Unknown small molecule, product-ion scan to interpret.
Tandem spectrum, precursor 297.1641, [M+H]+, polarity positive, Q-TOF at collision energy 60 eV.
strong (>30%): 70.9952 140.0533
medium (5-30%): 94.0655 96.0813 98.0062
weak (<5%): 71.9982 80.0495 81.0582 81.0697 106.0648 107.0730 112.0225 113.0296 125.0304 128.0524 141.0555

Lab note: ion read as [M+H]+, so M = 297.1641 - 1.0073 = 296.1568 Da.
Formula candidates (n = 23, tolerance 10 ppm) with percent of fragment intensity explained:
C15H24N2O2S +3.3 ppm, 97%
C8H21FN8OS +8.5 ppm, 97%
C10H22F2N6S -8.9 ppm, 97%
Fragment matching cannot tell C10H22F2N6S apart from C15H24N2O2S; the correct formula is C15H24N2O2S (+3.3 ppm, RDBE 5).
Assigned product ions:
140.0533 C7H10NS+, loss of C8H15NO2
98.0062 C4H4NS+, loss of C11H21NO2
96.0813 C6H10N+, loss of C9H15NO2S
94.0655 C6H8N+, loss of C9H17NO2S
81.0697 C6H9+, loss of C9H16N2O2S
Give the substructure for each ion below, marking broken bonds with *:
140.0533 *Cc1csc(C(C)C)n1
98.0062 *Cc1csc(*)n1
The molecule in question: 3-(1-{[2-(propan-2-yl)-1,3-thiazol-4-yl]methyl}piperidin-3-yl)propanoic acid (C15H24N2O2S), SMILES CC(C)c1nc(CN2CCCC(CCC(=O)O)C2)cs1.
